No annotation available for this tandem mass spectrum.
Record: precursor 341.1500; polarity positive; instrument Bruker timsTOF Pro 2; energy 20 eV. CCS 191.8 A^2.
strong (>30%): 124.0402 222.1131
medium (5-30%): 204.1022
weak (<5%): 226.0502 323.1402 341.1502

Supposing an [M+H]+ ion, M works out to 341.1500 - 1.0073 = 340.1427 Da.
Note: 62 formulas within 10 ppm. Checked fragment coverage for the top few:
C12H20N8O2S -0.8 ppm, 100%
C19H20N2O4 +1.2 ppm, 100%
C9H18F2N8O4 +2.4 ppm, 100%
C14H21ClN6O2 +3.7 ppm, 100%
C12H17FN8O3 +5.8 ppm, 100%
Equal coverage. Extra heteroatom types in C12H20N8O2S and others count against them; C19H20N2O4 stands (+1.2 ppm, RDBE 11).
Fragment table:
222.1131 C12H16NO3+, loss of C7H5NO
204.1022 C12H14NO2+, loss of C7H7NO2
124.0402 C6H6NO2+, loss of C13H15NO2
Substructures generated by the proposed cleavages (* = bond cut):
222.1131 *Cc1ccoc1C(=O)NC1CCC(O)CC1
204.1022 *Cc1ccoc1C(=O)NC1CCC(*)CC1
124.0402 *Cc1ccoc1C(=O)N*
In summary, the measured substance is N#Cc1cccc(OCc2ccoc2C(=O)NC2CCC(O)CC2)c1, of composition C19H20N2O4.
